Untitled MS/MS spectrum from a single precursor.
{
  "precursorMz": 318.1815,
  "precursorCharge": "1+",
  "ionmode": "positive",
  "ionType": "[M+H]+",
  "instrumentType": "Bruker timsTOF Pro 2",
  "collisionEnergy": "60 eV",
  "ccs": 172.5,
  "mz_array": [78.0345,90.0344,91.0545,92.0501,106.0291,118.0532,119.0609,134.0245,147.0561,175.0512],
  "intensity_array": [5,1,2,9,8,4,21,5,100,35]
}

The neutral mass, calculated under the [M+H]+ assumption, is 318.1815 - 1.0073 = 317.1742 Da.
Mass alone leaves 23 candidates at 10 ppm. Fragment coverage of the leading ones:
C17H23N3O3 +0.9 ppm, 100%
C12H24ClN7O +3.6 ppm, 29%
C13H19N9O +9.4 ppm, 79%
The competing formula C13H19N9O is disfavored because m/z 175.0512, explained by C17H23N3O3 as C9H7N2O2+, is not a subformula ion of it.
Of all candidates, C17H23N3O3 explains the product ions best (+0.9 ppm, RDBE 8).
Fragment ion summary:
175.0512 C9H7N2O2+, loss of C8H17NO
147.0561 C8H7N2O+, loss of C9H17NO2
119.0609 C7H7N2+, loss of C10H17NO3
118.0532 C7H6N2+, loss of C10H18NO3
92.0501 C6H6N+, loss of C11H18N2O3
78.0345 C5H4N+, loss of C12H20N2O3
These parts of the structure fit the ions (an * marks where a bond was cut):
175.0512 *C(=O)c1cn(C)nc1-c1ccoc1
147.0561 *c1cn(C)nc1-c1ccoc1
Which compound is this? 1-[3-(furan-3-yl)-1-methyl-1H-pyrazole-4-carbonyl]-3-(methoxymethyl)azepane, C17H23N3O3, SMILES COCC1CCCCN(C(=O)c2cn(C)nc2-c2ccoc2)C1.
Configuration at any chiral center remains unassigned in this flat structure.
